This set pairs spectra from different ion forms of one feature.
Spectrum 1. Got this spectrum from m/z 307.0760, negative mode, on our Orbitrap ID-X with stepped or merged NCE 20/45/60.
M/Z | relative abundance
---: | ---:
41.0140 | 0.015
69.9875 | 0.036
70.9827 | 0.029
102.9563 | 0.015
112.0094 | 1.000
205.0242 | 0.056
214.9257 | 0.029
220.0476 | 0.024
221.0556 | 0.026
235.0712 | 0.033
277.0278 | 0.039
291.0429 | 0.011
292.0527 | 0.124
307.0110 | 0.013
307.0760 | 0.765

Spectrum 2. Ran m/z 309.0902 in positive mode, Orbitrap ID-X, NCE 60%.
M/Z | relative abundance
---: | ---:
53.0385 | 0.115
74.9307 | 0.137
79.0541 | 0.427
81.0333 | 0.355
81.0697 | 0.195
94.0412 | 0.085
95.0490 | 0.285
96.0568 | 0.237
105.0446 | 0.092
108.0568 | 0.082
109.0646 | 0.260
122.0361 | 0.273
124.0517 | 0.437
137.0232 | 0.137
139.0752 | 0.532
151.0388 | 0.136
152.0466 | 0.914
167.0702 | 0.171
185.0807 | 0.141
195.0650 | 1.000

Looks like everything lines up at 308.0833 from 307.0760 as [M-H]-, 308.0829 from 309.0902 as [M+H]+ neutral.
1. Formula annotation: C14H16N2O4S
2. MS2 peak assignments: from the [M+H]+ precursor, 195.0650 C10H11O4+; 152.0466 C8H8O3+; 139.0752 C8H11O2+; 124.0517 C7H8O2+; 122.0361 C7H6O2+
3. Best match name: 3,4,5-trimethoxy-N-(4-methyl-1,3-thiazol-2-yl)benzamide
4. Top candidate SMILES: COc1cc(C(=O)Nc2nc(C)cs2)cc(OC)c1OC
